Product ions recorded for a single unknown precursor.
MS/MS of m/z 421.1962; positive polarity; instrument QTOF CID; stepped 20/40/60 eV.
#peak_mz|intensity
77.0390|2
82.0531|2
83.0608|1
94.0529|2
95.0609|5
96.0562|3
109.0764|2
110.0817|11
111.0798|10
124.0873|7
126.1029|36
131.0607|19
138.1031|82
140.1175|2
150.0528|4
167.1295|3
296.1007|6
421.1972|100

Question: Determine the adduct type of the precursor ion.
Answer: [M+H]+
Question: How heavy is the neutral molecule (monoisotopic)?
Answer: 420.1885
Question: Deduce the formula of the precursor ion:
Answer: C20H24F3N6O+
Question: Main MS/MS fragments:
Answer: 138.1031 C7H12N3+; 131.0607 C8H7N2+; 126.1029 C6H12N3+
Question: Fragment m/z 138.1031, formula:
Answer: C7H12N3+
Question: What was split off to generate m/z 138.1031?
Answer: C13H12F3N3O
Question: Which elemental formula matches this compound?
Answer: C20H23F3N6O
Question: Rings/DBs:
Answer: 11
Question: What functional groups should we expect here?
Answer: tertiary amine; aniline nitrogen; benzene ring; pyrrolidine; imidazole; trifluoromethyl
Question: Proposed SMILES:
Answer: CN(C)c1ncc(CN2CCC(c3nc(-c4ccccc4)no3)(C(F)(F)F)C2)n1C
